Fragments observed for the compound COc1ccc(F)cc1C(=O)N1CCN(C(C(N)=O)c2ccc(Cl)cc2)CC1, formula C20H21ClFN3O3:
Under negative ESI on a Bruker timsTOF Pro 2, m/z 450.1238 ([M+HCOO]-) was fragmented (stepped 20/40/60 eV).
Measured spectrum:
95.0298:4
152.0272:6
164.0510:2
168.0462:7
259.0192:3
329.0871:3
333.0819:7
361.1126:27
404.1183:100
450.1258:4
CCS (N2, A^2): 205.7
